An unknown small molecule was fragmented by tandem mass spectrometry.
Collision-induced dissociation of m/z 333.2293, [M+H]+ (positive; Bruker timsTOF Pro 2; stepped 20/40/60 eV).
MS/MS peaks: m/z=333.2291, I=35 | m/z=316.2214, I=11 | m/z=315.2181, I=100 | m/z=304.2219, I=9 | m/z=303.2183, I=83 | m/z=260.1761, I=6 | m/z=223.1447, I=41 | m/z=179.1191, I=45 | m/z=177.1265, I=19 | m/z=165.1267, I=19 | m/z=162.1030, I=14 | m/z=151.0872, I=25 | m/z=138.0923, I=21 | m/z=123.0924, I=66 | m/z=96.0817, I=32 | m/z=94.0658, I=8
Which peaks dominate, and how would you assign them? 315.2181 C18H27N4O+; 303.2183 C17H27N4O+; 123.0924 C7H11N2+. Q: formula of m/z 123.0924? C7H11N2+. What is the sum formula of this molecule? C18H28N4O2. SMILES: Cc1nn(C)c(C)c1C1OCCC1NCc1ncc(C(C)(C)C)o1.
